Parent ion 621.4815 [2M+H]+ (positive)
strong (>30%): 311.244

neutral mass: 310.2369
formula: C16H30N4O2
fragments: 311.244 C16H31N4O2+
instrument: Bruker timsTOF Pro 2
collision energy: 20 eV
ccs: 244.9
